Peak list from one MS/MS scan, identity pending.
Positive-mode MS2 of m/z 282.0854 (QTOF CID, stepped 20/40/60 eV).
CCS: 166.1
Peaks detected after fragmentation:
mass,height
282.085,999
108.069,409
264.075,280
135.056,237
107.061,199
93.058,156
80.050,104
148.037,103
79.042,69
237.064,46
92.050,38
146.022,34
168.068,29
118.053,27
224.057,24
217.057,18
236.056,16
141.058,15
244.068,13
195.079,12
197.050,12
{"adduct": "[M+H]+", "neutral_mass": "281.0776", "fragments": "264.075 C13H9F3N3+; 148.037 C6H5F3N+; 135.056 C7H7N2O+; 108.069 C6H8N2+; 107.061 C6H7N2+; 93.058 C6H7N+; 80.050 C5H6N+; 79.042 C5H5N+", "neutral_losses": "H2O (water) to 264.075", "formula": "C13H10F3N3O", "rdbe": "9", "groups": "amide; pyridine; trifluoromethyl", "smiles": "C(=O)(NCc1ccncc1)c1ccc(C(F)(F)F)cn1"}
